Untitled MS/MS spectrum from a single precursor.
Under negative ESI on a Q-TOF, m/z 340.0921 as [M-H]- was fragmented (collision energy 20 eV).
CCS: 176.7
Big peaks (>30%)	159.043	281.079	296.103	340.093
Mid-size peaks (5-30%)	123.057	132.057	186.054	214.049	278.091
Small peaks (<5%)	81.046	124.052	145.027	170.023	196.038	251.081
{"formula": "C15H14F3N3O3", "smiles": "Cn1nccc1C(=O)N(CC(=O)O)Cc1ccc(C(F)(F)F)cc1"}
